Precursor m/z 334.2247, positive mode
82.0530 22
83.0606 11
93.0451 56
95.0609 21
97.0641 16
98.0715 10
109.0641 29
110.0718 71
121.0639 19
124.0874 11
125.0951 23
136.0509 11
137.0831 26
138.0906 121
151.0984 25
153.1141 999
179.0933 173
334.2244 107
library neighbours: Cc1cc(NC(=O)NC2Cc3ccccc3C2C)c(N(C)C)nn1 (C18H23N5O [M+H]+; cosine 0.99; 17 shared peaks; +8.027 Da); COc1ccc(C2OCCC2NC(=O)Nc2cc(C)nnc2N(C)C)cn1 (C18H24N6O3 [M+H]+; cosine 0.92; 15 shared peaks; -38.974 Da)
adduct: [M+H]+
candidate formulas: C15H32N3O3P (-2.1 ppm), C16H32ClN3O2 (-2.6 ppm), C17H27N5O2 (+2.8 ppm), C12H25F2N9 (-8.0 ppm); 12 CHNOPSFCl formulas within 10 ppm
formula: C17H27N5O2
smiles: Cc1cc(NC(=O)NC(C2CC2)C2CCCCO2)c(N(C)C)nn1
instrument: Bruker timsTOF Pro 2
collision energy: 20/40/60 eV combined
ccs: 182.9
